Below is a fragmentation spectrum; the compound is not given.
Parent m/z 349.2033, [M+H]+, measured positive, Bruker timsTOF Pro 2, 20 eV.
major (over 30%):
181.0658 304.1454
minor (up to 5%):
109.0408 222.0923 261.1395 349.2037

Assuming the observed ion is [M+H]+, M is 349.2033 - 1.0073 = 348.1960 Da.
Only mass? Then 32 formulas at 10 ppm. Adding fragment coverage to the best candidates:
C18H25FN4O2 -0.4 ppm, 100%
C13H26ClFN8 +2.1 ppm, 100%
C21H24N4O +2.9 ppm, 100%
C10H24N10O4 -6.2 ppm, 100%
Coverage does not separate C21H24N4O from C10H24N10O4; the formula is C21H24N4O (+2.9 ppm, RDBE 12).
Candidate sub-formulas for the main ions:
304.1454 C19H18N3O+, loss of dimethylamine or ethylamine (C2H7N)
181.0658 C13H9O+, loss of C8H16N4
Everything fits N-[2-(dimethylamino)-2-(1-methyl-1H-pyrazol-4-yl)ethyl]-[1,1'-biphenyl]-4-carboxamide, C21H24N4O, SMILES c1(C(CNC(=O)c2ccc(-c3ccccc3)cc2)N(C)C)cnn(C)c1.
